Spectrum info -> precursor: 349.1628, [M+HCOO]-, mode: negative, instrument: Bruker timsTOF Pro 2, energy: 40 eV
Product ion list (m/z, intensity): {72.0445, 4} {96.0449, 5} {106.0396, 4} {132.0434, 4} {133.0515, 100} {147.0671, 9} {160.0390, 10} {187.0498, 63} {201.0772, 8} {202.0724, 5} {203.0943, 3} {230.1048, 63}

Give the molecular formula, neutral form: C14H20N6O2
Structure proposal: CNC(=O)CC1(O)CCCN(c2ccc3nc(C)nn3n2)C1
